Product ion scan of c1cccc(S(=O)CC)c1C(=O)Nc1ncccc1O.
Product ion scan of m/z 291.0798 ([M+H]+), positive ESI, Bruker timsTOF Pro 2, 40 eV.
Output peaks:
181.033 8
153.001 100
125.007 7
109.011 14
97.011 5
